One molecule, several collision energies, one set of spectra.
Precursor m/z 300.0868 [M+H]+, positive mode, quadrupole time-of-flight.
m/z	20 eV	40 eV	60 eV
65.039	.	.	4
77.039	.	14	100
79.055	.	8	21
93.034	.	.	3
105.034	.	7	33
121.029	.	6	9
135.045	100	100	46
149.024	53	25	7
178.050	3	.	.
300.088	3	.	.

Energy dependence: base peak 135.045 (C8H7O2+) at low CE -> 77.039 (C6H5+) at high CE.
Question: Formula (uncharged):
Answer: C16H13NO5
Question: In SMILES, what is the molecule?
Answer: O=C(O)c1ccc(C(=O)NCc2cccc3c2OCO3)cc1
